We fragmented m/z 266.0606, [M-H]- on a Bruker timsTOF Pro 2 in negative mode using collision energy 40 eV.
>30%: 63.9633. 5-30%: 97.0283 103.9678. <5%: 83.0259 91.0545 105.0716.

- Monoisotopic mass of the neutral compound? 267.0678
- Formula, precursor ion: C11H12N3O3S-
- Assign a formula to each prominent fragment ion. 63.9633 O2S-
- How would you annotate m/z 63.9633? O2S-
- Precursor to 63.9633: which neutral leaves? C11H12N3O
- From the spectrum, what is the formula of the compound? C11H13N3O3S
- double_bond_equivalents: 7
- Contained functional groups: aniline nitrogen; sulfonamide; benzene ring
- Structure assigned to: N-(5-methyl-1,2,4-oxadiazol-3-yl)-1-(3-methylphenyl)methanesulfonamide
- Report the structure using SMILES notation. Cc1cccc(CS(=O)(=O)Nc2noc(C)n2)c1
